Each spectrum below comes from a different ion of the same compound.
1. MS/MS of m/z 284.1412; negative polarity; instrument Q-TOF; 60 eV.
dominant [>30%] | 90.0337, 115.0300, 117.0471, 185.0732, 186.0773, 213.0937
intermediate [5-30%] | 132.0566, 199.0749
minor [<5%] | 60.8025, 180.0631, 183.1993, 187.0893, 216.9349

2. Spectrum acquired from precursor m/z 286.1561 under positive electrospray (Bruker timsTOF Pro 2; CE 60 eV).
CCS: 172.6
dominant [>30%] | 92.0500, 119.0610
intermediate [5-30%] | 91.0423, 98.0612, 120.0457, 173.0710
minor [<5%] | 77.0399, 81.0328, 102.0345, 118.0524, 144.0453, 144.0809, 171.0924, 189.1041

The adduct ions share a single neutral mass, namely 285.1485 from 284.1412 as [M-H]-, 285.1488 from 286.1561 as [M+H]+.
1. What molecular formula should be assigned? C16H19N3O2
2. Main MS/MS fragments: from the [M+H]+ precursor, 173.0710 C10H9N2O+; 120.0457 C7H6NO+; 102.0345 C7H4N+; 92.0500 C6H6N+; 91.0423 C6H5N+
3. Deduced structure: CCc1cc(=O)[nH]c(-c2cccc(NC(=O)C(C)C)c2)n1
